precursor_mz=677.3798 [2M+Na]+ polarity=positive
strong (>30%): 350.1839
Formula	C19H25N3O2
Fragments	350.1839 C19H25N3NaO2+
Instrument	Bruker timsTOF Pro 2
Collision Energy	40 eV
Ccs	253.9
